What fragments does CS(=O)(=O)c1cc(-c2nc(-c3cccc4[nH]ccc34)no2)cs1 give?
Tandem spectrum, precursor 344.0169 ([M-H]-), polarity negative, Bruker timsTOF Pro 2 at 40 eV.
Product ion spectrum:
63.963	4
78.986	13
105.975	37
155.049	100
156.057	59
203.049	4
209.017	6
221.017	25
228.975	39
232.051	53
236.029	80
237.012	4
263.015	31
264.025	69
